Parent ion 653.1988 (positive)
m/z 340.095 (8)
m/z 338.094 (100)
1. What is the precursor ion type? [2M+Na]+
2. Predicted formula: C16H17N3O2S
3. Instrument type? Bruker timsTOF Pro 2
4. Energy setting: 40 eV
5. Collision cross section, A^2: 237.3
